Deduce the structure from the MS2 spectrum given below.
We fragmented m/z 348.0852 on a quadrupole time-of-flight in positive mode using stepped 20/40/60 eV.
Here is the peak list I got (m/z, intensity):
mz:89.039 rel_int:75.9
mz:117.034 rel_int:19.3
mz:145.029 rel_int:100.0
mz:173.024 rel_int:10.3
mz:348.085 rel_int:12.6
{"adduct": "[M+H]+", "neutral_mass": "347.0769", "precursor_ion": "C18H13F3NO3+", "fragments": "173.024 C10H5O3+; 117.034 C8H5O+", "formula": "C18H12F3NO3", "rdbe": "12", "groups": "amide; benzene ring; trifluoromethyl", "smiles": "O=C(c1cc2ccccc2c(=O)o1)N(CC(F)(F)F)c1ccccc1"}
